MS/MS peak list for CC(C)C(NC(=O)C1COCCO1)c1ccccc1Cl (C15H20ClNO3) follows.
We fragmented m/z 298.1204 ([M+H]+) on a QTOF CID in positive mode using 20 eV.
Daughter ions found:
125.0156 100
167.0629 55
132.0659 33
298.1204 17
87.0442 9
139.0315 6
186.1127 3
CCS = 164.1
